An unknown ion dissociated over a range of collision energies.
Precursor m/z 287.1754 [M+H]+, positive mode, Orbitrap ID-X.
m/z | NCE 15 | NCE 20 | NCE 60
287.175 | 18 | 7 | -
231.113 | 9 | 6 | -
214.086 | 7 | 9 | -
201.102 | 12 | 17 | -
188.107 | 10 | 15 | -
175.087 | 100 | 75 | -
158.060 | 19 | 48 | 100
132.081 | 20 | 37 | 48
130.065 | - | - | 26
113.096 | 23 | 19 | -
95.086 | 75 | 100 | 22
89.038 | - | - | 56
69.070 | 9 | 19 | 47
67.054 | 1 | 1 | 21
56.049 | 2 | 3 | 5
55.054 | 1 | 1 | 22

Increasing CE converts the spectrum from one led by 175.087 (C10H11N2O+) to one led by 158.060 (C10H8NO+).
Annotate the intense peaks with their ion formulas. 201.102 C12H13N2O+, 175.087 C10H11N2O+, 158.060 C10H8NO+, 132.081 C9H10N+, 130.065 C9H8N+, 113.096 C7H13O+, 95.086 C7H11+, 69.070 C5H9+
So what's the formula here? C17H22N2O2
Which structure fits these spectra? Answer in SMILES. Cn1c(C(=O)NC2CCOC(C)(C)C2)cc2ccccc21
